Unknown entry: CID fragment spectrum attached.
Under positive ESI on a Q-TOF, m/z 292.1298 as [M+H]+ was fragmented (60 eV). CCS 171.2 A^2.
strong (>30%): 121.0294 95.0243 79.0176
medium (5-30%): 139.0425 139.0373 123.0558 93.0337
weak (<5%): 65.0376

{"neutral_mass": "291.1219", "formula": "C14H17N3O4", "rdbe": "8", "groups": "carboxylic acid; amide; furan; pyrazole", "smiles": "CCn1cc(C(=O)N(C)Cc2cc(C(=O)O)c(C)o2)cn1"}
